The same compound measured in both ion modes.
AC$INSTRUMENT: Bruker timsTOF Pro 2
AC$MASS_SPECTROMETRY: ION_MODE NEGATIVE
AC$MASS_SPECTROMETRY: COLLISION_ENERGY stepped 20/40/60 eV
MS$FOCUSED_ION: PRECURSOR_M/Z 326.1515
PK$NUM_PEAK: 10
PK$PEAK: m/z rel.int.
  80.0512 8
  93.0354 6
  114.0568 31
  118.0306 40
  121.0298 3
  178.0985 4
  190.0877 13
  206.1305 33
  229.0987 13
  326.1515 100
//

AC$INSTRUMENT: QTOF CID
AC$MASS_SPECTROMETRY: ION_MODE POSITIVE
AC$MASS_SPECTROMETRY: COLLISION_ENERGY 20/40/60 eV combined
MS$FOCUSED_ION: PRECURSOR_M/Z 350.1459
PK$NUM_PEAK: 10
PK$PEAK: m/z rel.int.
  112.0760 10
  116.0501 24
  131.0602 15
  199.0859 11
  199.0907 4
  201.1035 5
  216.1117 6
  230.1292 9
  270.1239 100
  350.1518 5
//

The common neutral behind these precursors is 327.1588 from 326.1515 as [M-H]-, 327.1567 from 350.1459 as [M+Na]+.
Formula: C18H21N3O3
Fragments: from the [M-H]- precursor, 229.0987 C13H13N2O2-; 206.1305 C11H16N3O-; 190.0877 C11H12NO2-; 118.0306 C7H4NO-; 80.0512 C5H6N-
Smiles: Cn1cccc1CNC(=O)C1CCCN1C(=O)c1ccccc1O
